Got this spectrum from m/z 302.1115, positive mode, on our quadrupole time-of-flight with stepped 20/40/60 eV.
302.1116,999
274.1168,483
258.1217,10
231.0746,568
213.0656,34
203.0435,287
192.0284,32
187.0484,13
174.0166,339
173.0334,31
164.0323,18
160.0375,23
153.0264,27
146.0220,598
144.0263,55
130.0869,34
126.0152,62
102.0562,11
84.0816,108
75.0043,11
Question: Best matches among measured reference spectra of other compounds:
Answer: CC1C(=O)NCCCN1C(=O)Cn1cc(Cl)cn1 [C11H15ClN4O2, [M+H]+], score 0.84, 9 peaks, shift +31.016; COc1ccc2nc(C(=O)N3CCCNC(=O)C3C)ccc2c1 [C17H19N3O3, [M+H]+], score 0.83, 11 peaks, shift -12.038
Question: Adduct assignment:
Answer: [M+H]+
Question: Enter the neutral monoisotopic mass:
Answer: 301.1038
Question: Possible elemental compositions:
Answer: C13H14F3N3O2 (+1.4 ppm), C10H15F4N3O3 (-2.4 ppm), C10H16ClN7O2 (-3.9 ppm), C8H15ClF3N7 (+4.2 ppm), C11H13F6N3 (+9.5 ppm); 37 CHNOPSFCl formulas within 10 ppm
Question: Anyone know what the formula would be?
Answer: C13H14F3N3O2
Question: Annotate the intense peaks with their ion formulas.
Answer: 274.1168 C12H15F3N3O+; 231.0746 C10H10F3N2O+; 203.0435 C8H6F3N2O+; 174.0166 C7H3F3NO+; 146.0220 C6H3F3N+
Question: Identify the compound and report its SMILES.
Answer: FC(F)(F)c1cccc(C(=O)N2CCCNC(=O)C2C)n1
Question: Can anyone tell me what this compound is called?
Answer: 3-methyl-4-[6-(trifluoromethyl)pyridine-2-carbonyl]-1,4-diazepan-2-one
